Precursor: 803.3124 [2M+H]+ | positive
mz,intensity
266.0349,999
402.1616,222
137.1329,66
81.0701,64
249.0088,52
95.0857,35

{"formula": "C19H23N5O3S", "fragments": "137.1329 C10H17+; 95.0857 C7H11+; 81.0701 C6H9+", "smiles": "S1(=O)(=O)Nc2ncnn2-c2ccc(C(=O)NC3CCCCC34CCCC4)cc21", "instrument": "Bruker timsTOF Pro 2", "collision_energy": "60 eV", "ccs": "278.7"}
